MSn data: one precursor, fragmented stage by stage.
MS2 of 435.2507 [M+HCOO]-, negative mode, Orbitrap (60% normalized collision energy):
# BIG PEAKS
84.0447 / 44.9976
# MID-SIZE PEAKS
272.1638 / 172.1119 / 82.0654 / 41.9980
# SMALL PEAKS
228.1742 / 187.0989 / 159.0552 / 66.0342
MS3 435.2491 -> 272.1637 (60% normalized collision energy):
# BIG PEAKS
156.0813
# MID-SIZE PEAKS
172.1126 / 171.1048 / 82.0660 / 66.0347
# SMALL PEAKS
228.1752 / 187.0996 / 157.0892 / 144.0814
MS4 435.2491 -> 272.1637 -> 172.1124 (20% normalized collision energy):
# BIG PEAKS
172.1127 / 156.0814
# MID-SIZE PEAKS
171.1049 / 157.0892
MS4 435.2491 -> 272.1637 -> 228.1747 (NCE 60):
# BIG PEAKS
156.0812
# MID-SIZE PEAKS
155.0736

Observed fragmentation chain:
C23H35N2O6- -(C6H13NO4)-> C17H22NO2- -(C5H8O2)-> C12H14N-
C23H35N2O6- -(C6H13NO4)-> C17H22NO2- -(CO2)-> C16H22N-
Formula: C22H34N2O4
Smiles: COC(=O)CCCNC(=O)C(CC(C)C)NC(=O)c1ccc(C(C)(C)C)cc1
